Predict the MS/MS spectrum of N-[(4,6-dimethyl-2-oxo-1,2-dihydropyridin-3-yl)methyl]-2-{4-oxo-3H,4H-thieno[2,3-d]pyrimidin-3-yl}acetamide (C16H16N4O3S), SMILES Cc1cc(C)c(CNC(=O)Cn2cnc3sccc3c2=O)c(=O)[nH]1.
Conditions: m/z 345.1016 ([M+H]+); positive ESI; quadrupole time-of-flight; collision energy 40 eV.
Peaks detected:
# m/z  height  ion
193.008  0.05  C8H5N2O2S+
165.012  0.15  C7H5N2OS+
136.076  1.00  C8H10NO+
135.002  0.05  C6H3N2S+
124.076  0.03  C7H10NO+
108.081  0.10  C7H10N+
93.058  0.03  C6H7N+
